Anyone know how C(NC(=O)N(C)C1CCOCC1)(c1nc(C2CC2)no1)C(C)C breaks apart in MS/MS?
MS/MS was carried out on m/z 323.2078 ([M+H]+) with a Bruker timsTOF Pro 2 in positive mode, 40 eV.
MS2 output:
67.055 13
72.081 2
83.049 100
85.065 25
98.060 3
109.040 8
116.107 12
